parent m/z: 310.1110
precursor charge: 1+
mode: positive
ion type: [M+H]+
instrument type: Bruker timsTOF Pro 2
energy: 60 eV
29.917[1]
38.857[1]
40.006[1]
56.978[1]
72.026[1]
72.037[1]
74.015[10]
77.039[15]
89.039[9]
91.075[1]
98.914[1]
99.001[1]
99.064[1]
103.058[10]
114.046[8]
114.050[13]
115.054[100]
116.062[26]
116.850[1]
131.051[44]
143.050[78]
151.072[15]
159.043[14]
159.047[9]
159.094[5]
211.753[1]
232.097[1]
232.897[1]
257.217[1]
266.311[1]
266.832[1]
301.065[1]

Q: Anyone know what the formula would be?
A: C15H19NO4S
Q: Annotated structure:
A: CCOc1ccc(S(=O)(=O)NCC(C)O)c2ccccc12
